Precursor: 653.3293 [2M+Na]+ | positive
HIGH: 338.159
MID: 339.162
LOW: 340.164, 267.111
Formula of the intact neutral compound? C16H21N5O2. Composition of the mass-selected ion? C32H42N10NaO4+. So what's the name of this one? 2-(cyclopentyloxy)-N-[3-(1-ethyl-1H-1,2,3,4-tetrazol-5-yl)phenyl]acetamide. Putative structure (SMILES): CCn1nnnc1-c1cccc(NC(=O)COC2CCCC2)c1. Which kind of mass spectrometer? Bruker timsTOF Pro 2. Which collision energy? 20/40/60 eV combined. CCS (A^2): 267.6.
